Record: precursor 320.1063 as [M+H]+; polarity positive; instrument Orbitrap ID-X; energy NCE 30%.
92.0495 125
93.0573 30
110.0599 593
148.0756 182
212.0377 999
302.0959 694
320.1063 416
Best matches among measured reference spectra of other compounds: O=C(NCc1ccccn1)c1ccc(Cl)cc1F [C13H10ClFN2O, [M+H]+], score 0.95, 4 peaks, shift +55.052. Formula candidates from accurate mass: C15H17N3O3S (-0.1 ppm), C10H20F3N3OS2 (-3.0 ppm), C9H18N7O2PS (+3.1 ppm), C9H20Cl2FN5O2 (+3.8 ppm), C10H12F3N7O2 (-4.5 ppm); 29 CHNOPSFCl formulas within 5 ppm. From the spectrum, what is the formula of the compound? C15H17N3O3S. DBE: 9. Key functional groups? amide; sulfonamide; benzene ring; pyridine. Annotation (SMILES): c1(S(=O)(=O)N(C)C)ccc(C(=O)NCc2ccccn2)cc1.
